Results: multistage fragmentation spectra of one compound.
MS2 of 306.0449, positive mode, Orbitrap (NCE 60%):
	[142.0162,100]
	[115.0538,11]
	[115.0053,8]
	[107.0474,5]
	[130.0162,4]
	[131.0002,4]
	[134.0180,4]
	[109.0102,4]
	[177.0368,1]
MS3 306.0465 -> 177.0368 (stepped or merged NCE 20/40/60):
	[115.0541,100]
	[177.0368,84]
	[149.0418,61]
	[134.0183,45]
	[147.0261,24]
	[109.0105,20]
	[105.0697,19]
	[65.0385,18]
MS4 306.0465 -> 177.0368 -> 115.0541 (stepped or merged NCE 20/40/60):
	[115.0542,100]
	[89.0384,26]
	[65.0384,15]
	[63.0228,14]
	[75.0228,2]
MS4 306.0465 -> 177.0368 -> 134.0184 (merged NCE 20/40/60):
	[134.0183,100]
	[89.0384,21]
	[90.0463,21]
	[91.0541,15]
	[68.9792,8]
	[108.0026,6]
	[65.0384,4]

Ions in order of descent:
C14H13ClN3OS+ -(C4H4ClN3)-> C10H9OS+ -(CH2OS)-> C9H7+
C14H13ClN3OS+ -(C4H4ClN3)-> C10H9OS+ -(C2H3O)-> C8H6S+
{"adduct": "[M+H]+", "formula": "C14H12ClN3OS", "smiles": "Clc1cnc(NCC(c2ccsc2)c2ccco2)nc1"}
